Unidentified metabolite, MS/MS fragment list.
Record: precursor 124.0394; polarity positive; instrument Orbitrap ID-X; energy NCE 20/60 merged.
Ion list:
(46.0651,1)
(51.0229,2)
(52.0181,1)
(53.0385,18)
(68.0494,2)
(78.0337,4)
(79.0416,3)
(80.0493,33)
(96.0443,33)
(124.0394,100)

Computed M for [M+H]+: 124.0394 - 1.0073 = 123.0321
No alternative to C6H5NO2 lies within 5 ppm; its error is +0.8 ppm and RDBE is 5.
Subformula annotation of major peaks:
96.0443 C5H6NO+, loss of carbon monoxide (CO)
80.0493 C5H6N+, loss of carbon dioxide (CO2)
78.0337 C5H4N+, loss of formic acid (or H2O + CO) (CH2O2)
What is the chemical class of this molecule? Pyridinecarboxylic acids and derivatives
Reported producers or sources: Homo sapiens, Angelica sinensis, Pisum sativum and others
Pretty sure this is nicotinic acid, C6H5NO2, SMILES OC(=O)c1cccnc1.
